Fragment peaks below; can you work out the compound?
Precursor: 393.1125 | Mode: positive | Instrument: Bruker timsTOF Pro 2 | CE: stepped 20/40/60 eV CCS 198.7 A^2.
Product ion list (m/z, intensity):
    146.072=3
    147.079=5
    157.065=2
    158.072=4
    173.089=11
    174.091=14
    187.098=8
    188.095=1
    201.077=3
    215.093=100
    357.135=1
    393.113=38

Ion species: [M+H]+. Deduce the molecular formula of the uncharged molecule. C21H17ClN4O2. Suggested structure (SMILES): Cn1cnnc1-c1cccc(NC(=O)COc2ccc(Cl)c3ccccc23)c1.
